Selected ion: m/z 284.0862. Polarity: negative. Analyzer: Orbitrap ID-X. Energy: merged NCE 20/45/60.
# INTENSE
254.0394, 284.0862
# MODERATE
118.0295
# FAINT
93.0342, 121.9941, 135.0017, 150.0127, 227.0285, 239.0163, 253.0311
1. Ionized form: [M-H]-
2. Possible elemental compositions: C15H15N3OS (-0.4 ppm), C13H17FNO3P (+1.6 ppm), C9H18Cl2FN5 (+4.0 ppm); 12 CHNOPSFCl formulas within 5 ppm
3. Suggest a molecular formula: C15H15N3OS
4. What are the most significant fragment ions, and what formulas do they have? 254.0394 C13H8N3OS-, 150.0127 C6H4N3S-
5. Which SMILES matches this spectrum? COc1ccc(C(C)Nc2ncnc3sccc23)cc1
